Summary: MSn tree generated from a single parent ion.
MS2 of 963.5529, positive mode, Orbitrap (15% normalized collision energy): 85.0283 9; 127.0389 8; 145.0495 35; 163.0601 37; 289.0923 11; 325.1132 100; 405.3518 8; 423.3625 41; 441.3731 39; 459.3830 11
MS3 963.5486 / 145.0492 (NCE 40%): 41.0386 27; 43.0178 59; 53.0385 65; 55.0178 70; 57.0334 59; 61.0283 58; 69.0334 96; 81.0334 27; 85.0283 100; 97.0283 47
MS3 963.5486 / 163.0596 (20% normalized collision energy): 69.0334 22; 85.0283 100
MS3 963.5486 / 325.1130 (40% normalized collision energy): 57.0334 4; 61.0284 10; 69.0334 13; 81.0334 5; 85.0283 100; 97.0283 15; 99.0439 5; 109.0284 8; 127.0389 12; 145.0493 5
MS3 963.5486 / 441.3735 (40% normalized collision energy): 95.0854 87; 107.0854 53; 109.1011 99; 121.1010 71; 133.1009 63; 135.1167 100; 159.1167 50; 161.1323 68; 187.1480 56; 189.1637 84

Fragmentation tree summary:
C48H83O19+, minus C42H74O15 gives C6H9O4+
C48H83O19+, minus C42H72O14 gives C6H11O5+
C48H83O19+, minus C18H34O17 gives C30H49O2+
PRECURSOR_TYPE: [M+H]+. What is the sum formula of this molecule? C48H82O19. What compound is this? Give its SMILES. CC(CCC(OC1OC(COC2OC(CO)C(O)C(O)C2O)C(O)C(O)C1OC1OC(CO)C(O)C(O)C1O)C(C)(C)O)C1CCC2(C)C3CC=C4C(CCC(O)C4(C)C)C3(C)C(O)CC12C. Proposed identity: Mogroside III A1.
